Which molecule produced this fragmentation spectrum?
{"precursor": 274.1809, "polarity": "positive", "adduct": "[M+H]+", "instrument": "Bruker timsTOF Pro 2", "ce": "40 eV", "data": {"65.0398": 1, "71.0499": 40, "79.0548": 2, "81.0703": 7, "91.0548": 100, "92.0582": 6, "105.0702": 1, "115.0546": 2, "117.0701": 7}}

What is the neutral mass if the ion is [M+H]+? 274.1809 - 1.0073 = 273.1736 Da.
Mass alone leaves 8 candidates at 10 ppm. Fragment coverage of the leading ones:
C10H23N7S +0.2 ppm, 67%
C14H24FNO3 -1.5 ppm, 90%
C17H23NO2 +2.7 ppm, 96%
C10H20FN7O +8.4 ppm, 95%
Tied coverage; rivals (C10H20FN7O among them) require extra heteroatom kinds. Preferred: C17H23NO2, +2.7 ppm, RDBE 7.
Annotated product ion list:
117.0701 C9H9+, loss of C8H15NO2
91.0548 C7H7+, loss of C10H17NO2; benzyl/tropylium
81.0703 C6H9+, loss of C11H15NO2
71.0499 C4H7O+, loss of C13H17NO
Possible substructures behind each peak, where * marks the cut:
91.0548 *Cc1ccccc1
81.0703 *CC1CCC(*)C1
71.0499 *C1CCCO1
Output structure C1CCC(C(=O)NC2CCC(Cc3ccccc3)C2)O1, formula C17H23NO2.
